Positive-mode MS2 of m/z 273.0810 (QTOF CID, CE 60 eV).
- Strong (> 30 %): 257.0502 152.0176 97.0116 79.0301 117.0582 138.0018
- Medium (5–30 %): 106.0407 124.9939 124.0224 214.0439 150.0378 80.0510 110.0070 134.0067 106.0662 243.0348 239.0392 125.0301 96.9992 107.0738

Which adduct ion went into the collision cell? [M+H]+. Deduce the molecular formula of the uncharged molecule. C13H12N4OS. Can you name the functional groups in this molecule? thiophene; pyrimidine. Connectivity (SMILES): CC(C)c1csc2nc(-c3ccncn3)[nH]c(=O)c12.
